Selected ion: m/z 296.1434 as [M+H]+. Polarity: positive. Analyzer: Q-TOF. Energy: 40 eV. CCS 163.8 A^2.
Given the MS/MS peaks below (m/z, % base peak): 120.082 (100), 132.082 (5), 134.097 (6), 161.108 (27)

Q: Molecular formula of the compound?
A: C14H21N3O2S
Q: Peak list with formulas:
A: 161.108 C10H13N2+, 134.097 C9H12N+, 132.082 C9H10N+, 120.082 C8H10N+
Q: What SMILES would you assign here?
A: O=S(=O)(N1CCCC1)N1CCN(c2ccccc2)CC1
